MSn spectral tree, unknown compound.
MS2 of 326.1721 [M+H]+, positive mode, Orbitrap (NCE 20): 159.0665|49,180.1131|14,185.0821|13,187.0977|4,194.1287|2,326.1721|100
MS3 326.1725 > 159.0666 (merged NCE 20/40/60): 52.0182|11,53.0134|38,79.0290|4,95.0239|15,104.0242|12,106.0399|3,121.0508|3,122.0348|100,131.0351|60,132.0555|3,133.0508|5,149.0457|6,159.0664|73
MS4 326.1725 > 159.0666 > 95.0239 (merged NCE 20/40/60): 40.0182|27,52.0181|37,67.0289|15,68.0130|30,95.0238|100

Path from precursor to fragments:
C16H20N7O+ -(C8H13N3O)-> C8H7N4+
- What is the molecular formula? C16H19N7O
- Suggested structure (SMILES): Cn1nc(C2CCN(c3nccc(C#N)n3)CC2)n(C2CC2)c1=O
